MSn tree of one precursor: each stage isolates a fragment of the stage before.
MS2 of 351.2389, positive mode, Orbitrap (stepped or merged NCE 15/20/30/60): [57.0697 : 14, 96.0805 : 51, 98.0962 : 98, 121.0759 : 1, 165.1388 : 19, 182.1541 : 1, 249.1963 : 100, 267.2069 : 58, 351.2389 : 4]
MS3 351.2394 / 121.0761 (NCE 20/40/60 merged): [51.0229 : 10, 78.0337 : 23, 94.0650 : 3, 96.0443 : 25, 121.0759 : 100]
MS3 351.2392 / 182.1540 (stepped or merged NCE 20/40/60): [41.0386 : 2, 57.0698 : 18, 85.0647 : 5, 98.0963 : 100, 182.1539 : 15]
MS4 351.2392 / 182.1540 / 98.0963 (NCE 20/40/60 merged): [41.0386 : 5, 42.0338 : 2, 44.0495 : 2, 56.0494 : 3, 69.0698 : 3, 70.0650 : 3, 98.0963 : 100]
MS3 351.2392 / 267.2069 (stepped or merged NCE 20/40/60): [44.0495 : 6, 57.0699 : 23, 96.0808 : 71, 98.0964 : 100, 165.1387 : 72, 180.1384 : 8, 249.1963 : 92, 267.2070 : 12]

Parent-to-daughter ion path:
C18H31N4O3+, minus C11H22N2O3 gives C7H9N2+
C18H31N4O3+, minus C7H11N3O2 gives C11H20NO+, minus C5H8O gives C6H12N+
C18H31N4O3+, minus C3H4N2O gives C15H27N2O2+
Question: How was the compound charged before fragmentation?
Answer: [M+H]+
Question: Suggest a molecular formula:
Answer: C18H30N4O3
Question: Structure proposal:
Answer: Cc1noc(C2CC(O)CN2CC2CCN(C(=O)CC(C)C)CC2)n1
